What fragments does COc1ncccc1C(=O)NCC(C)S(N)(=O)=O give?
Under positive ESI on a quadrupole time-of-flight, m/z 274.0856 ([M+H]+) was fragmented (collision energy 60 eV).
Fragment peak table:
>30%: m/z 78.0341 [C5H4N+]
5-30%: m/z 80.0497 [C5H6N+] 93.0217 [C5H3NO+] 106.0300 [C6H4NO+] 108.0455 [C6H6NO+] 122.0248 [C6H4NO2+] 136.0404 [C7H6NO2+]
<5%: m/z 94.0302 [C5H4NO+]
CCS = 156.7
